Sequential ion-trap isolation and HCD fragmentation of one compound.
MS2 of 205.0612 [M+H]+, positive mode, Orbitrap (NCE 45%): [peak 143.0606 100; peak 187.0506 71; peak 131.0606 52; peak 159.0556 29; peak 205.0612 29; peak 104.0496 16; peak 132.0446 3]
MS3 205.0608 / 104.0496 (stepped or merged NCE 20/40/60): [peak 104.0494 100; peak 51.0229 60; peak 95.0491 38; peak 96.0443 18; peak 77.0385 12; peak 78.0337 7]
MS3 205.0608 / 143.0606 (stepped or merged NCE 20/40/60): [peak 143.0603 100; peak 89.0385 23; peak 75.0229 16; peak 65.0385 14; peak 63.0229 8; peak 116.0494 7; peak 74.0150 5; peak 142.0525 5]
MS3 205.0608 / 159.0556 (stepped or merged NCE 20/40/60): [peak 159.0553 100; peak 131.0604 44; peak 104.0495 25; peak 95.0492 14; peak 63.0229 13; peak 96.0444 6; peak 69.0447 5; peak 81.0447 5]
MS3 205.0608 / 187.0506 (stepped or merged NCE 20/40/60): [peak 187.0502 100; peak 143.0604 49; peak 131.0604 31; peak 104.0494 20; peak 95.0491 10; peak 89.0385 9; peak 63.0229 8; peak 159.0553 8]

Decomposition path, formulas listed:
C10H9N2O3+, minus CH2O3 gives C9H7N2+
C10H9N2O3+, minus CH2O2 gives C9H7N2O+
C10H9N2O3+, minus H2O gives C10H7N2O2+
1. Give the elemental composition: C10H8N2O3
2. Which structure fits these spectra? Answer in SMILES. O=C(O)c1cc(-n2ccnc2)ccc1O
